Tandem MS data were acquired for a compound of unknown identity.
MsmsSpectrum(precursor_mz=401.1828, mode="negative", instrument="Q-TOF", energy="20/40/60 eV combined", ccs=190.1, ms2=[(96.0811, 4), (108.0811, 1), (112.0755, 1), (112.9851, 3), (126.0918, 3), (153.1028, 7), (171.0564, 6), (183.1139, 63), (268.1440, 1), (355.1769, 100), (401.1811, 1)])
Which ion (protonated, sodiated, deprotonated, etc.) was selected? [M+HCOO]-
Molecular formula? C19H24N4O3
Elucidated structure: CNC(=O)C12CCOCC1CN(C(=O)Cc1nn(C)c3ccccc13)C2
